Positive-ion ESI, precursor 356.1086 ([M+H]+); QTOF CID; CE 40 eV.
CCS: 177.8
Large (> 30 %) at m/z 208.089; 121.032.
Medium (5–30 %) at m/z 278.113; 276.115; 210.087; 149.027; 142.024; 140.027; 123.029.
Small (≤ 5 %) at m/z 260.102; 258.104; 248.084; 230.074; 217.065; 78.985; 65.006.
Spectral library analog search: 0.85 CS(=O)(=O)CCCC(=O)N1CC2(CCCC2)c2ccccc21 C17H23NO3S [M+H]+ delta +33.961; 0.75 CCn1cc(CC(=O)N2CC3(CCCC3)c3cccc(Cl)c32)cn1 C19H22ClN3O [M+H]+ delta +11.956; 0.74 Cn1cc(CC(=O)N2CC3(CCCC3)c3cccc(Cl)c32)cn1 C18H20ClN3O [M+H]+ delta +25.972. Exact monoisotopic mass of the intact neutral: 355.1009. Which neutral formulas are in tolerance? C12H19F2N3O5S (-0.1 ppm), C17H22ClNO3S (+1.2 ppm), C13H23FNO5PS (-1.5 ppm), C14H20ClF2NO5 (+4.3 ppm), C13H26NO4PS2 (-7.8 ppm); 92 CHNOPSFCl formulas within 10 ppm. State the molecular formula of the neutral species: C17H22ClNO3S. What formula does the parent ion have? C17H23ClNO3S+. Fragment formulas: 276.115 C16H19ClNO+; 258.104 C16H17ClN+; 208.089 C12H15ClN+; 149.027 C5H9O3S+; 140.027 C7H7ClN+; 121.032 C4H9O2S+. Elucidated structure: C(CCS(C)(=O)=O)C(=O)N1CC2(CCCC2)c2cccc(Cl)c21.
